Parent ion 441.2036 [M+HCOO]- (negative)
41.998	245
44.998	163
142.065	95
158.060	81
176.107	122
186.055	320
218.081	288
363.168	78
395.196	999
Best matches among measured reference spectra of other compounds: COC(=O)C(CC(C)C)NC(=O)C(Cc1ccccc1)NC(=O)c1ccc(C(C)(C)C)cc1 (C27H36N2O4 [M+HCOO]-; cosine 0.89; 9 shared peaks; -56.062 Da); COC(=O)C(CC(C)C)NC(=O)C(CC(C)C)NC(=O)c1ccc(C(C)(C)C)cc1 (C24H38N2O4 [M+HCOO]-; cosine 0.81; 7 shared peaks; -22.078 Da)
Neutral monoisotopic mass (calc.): 396.2049
Based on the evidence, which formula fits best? C23H28N2O4
Are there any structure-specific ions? 41.998 = cyanate
Inferred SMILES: COC(=O)CNC(=O)C(Cc1ccccc1)NC(=O)c1ccc(C(C)(C)C)cc1
What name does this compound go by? methyl N-((4-tert-butylphenyl)carbonyl)phenylalanylglycinate
Instrument: Orbitrap ID-X
Energy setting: NCE 15/20/60 merged
